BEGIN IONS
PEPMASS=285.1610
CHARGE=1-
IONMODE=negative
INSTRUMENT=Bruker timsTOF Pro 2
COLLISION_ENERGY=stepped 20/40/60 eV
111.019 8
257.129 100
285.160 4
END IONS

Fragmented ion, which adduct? [M-H]-. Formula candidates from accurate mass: C9H24ClFN6O (-0.5 ppm), C17H22N2O2 (+0.5 ppm), C10H22N8S (-1.9 ppm), C14H23FN2O3 (-3.5 ppm), C10H19FN8O (+5.9 ppm); 17 CHNOPSFCl formulas within 10 ppm. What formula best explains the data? C17H22N2O2. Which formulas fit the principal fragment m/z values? 257.129 C15H17N2O2-, 111.019 C4H3N2O2-. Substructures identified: imide, urea, benzene ring. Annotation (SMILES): Cc1cc(C)cc(CC(C)N2C(=O)NC3(CCC3)C2=O)c1.
